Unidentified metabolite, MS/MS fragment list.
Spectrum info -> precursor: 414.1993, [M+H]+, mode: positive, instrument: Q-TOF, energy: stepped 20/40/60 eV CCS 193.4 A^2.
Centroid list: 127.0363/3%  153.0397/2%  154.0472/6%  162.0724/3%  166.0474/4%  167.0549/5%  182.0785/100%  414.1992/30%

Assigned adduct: [M+H]+. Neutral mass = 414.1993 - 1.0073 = 413.1920 Da.
96 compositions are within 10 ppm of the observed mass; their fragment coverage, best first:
C18H31N5O2S2 +0.3 ppm, 100%
C16H25F2N9S -0.4 ppm, 100%
C23H25F2N3O2 +1.3 ppm, 100%
C20H26F3N3O3 -1.5 ppm, 100%
C18H26ClF2N7 +3.4 ppm, 100%
No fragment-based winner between C23H25F2N3O2 and C18H31N5O2S2; C23H25F2N3O2 is assigned (+1.3 ppm, RDBE 12).
Going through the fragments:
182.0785 C10H10F2N+, loss of C13H16N2O2
167.0549 C9H7F2N+, loss of C14H19N2O2
166.0474 C9H6F2N+, loss of C14H20N2O2
154.0472 C8H6F2N+, loss of C15H20N2O2
Parts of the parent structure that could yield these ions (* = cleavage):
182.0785 *CN1CCCc2cc(F)cc(F)c21
167.0549 *N1CCCc2cc(F)cc(F)c21
166.0474 *N1CCCc2cc(F)cc(F)c21
Best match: 1-[2-(6,8-difluoro-1,2,3,4-tetrahydroquinolin-1-yl)acetyl]-N-phenylpiperidine-4-carboxamide (C23H25F2N3O2), SMILES O=C(Nc1ccccc1)C1CCN(C(=O)CN2CCCc3cc(F)cc(F)c32)CC1
